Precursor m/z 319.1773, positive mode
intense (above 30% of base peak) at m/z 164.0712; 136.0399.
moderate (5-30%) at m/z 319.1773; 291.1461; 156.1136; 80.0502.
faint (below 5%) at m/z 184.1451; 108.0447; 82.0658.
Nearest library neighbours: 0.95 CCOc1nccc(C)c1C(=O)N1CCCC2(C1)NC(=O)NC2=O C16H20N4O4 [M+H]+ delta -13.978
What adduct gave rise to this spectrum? [M+H]+
Neutral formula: C16H22N4O3
MS2 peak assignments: 291.1461 C14H19N4O3+, 164.0712 C9H10NO2+, 156.1136 C7H14N3O+, 136.0399 C7H6NO2+, 80.0502 C5H6N+
Characteristic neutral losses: C2H4 (ethylene) to 291.1461
Report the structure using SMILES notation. CCOc1nccc(C)c1C(=O)N1CCC2C(C1)NC(=O)N2C
Library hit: (3aR,7aS)-5-(2-ethoxy-4-methylpyridine-3-carbonyl)-1-methyl-octahydro-1H-imidazo[4,5-c]pyridin-2-one
Instrument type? Bruker timsTOF Pro 2
Energy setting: stepped 20/40/60 eV
Collision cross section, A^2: 171.6
